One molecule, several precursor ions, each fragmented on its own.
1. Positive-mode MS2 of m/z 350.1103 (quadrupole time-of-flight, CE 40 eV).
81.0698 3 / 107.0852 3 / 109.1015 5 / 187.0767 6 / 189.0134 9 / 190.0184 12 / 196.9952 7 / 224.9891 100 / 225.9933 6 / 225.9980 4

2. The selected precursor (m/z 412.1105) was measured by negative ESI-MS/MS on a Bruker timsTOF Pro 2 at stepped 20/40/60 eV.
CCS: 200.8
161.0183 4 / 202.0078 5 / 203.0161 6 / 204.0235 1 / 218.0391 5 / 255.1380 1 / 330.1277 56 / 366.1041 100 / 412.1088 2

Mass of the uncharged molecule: 367.1136 from 350.1103 as [M+H-H2O]+; 367.1123 from 412.1105 as [M+HCOO]-.
formula: C17H22ClN3O2S
fragments: from the [M+HCOO]- precursor, 366.1041 C17H21ClN3O2S-; 330.1277 C17H20N3O2S-; 218.0391 C10H8N3OS-; 202.0078 C9H4N3OS-; 161.0183 C8H5N2S-
smiles: C1CCCCC(O)(CNC(=O)c2cn(C)nc2-c2ccc(Cl)s2)C1
